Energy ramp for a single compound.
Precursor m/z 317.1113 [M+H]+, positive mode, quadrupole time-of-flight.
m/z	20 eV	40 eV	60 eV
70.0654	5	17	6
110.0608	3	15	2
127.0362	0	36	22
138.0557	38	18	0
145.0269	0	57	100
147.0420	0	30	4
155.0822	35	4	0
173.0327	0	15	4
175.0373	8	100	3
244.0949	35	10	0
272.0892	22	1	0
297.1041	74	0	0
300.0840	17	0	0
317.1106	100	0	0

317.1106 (C14H16F3N2O3+) rules the low-energy spectrum, and 145.0269 (C7H4F3+) rules the high-energy one.
fragments: 300.0840 C14H13F3NO3+, 297.1041 C14H15F2N2O3+, 272.0892 C13H13F3NO2+, 244.0949 C12H13F3NO+, 175.0373 C8H6F3O+, 147.0420 C7H6F3+, 145.0269 C7H4F3+, 70.0654 C4H8N+
formula: C14H15F3N2O3
smiles: NC(=O)C1CCN(C(=O)COc2ccc(C(F)(F)F)cc2)C1
name: 1-{2-[4-(trifluoromethyl)phenoxy]acetyl}pyrrolidine-3-carboxamide
